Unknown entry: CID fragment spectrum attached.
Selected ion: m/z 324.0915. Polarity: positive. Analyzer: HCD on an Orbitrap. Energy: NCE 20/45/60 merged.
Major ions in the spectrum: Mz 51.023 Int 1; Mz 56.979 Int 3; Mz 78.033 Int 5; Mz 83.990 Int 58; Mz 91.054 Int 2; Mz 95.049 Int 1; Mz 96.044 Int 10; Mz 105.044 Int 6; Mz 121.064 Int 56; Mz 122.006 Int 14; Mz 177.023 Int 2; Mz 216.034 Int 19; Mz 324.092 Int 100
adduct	[M+H]+
neutral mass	323.0841
precursor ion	C16H14N5OS+
fragments	216.034 C9H6N5S+; 121.064 C8H9O+; 78.033 C5H4N+
diagnostic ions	121.064 = methoxybenzyl; 91.054 = benzyl/tropylium
formula	C16H13N5OS
rdbe	13
groups	methoxy; benzene ring; pyridine
smiles	COc1ccc(Cc2nnc3sc(-c4ccccn4)nn23)cc1
